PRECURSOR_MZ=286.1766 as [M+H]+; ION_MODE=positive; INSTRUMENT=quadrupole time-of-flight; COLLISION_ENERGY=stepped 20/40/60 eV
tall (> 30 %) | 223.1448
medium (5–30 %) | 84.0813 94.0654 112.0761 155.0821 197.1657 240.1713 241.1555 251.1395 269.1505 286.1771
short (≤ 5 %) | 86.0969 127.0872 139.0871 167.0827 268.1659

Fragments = 269.1505 C13H21N2O4+, 241.1555 C12H21N2O3+, 223.1448 C12H19N2O2+, 155.0821 C7H11N2O2+, 84.0813 C5H10N+
Neutral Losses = H3N (ammonia) to 269.1505, CH3NO (formamide (or NH3 + CO)) to 241.1555
Formula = C13H23N3O4
Rdbe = 4
Smiles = CCC(C)C(NC(=O)C1CCCN(C(N)=O)C1)C(=O)O
